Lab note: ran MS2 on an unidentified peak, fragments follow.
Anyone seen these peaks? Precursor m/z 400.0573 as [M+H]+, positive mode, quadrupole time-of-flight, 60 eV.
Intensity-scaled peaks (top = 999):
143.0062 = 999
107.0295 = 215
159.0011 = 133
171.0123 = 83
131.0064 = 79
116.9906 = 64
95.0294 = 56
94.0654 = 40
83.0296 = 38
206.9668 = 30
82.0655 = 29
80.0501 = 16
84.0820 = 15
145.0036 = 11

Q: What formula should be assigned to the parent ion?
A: C13H20ClFN3O4S2+
Q: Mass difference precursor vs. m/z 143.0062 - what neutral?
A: C6H15N3O4S2
Q: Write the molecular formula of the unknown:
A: C13H19ClFN3O4S2
Q: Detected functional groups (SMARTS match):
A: sulfonamide, benzene ring, piperidine, aryl fluoride, aryl chloride
Q: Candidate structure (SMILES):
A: Cc1cc(S(=O)(=O)N2CCCC(CNS(N)(=O)=O)C2)c(Cl)cc1F
